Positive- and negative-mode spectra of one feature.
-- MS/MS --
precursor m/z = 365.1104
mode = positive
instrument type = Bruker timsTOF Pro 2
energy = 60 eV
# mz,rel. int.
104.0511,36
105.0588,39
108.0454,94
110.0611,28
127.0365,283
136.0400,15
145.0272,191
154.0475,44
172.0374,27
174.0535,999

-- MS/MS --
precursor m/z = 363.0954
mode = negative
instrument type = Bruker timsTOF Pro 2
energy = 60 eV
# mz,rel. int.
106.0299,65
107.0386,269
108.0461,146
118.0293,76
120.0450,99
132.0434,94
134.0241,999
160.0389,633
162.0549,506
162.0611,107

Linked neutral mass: 364.1031 from 365.1104 as [M+H]+; 364.1027 from 363.0954 as [M-H]-
Determine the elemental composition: C18H15F3N2O3. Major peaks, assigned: from the [M-H]- precursor, 162.0549 C9H8NO2-, 160.0389 C7H5F3N-, 134.0241 C7H4NO2-, 120.0450 C7H6NO-, 118.0293 C7H4NO-. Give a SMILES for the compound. O=C(Nc1ccc(O)cc1)C1CC(=O)N(c2cccc(C(F)(F)F)c2)C1. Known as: N-(4-hydroxyphenyl)-5-oxo-1-[3-(trifluoromethyl)phenyl]pyrrolidine-3-carboxamide.
